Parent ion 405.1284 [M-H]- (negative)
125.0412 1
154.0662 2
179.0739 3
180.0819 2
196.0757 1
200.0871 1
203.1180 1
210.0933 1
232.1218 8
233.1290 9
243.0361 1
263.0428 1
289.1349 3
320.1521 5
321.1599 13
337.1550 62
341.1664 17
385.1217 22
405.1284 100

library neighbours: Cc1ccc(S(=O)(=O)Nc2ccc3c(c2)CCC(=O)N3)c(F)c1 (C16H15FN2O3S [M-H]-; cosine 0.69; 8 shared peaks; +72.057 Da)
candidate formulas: C20H23FN2O4S (-1.4 ppm), C18H17F3N6O2 (-2.0 ppm), C20H29ClF2S2 (-2.6 ppm), C24H23O4P (+5.6 ppm), C17H27ClN2O5S (+6.8 ppm); 176 CHNOPSFCl formulas within 10 ppm
formula: C20H23FN2O4S
fragments: 385.1217 C20H21N2O4S-, 233.1290 C13H17N2O2-, 232.1218 C13H16N2O2-
smiles: c1(F)cc(C)ccc1S(=O)(=O)Nc1ccc(C(=O)N2CCC(CO)CC2)cc1
name: 2-fluoro-N-{4-[4-(hydroxymethyl)piperidine-1-carbonyl]phenyl}-4-methylbenzene-1-sulfonamide
instrument: Bruker timsTOF Pro 2
collision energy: 40 eV
ccs: 204.3
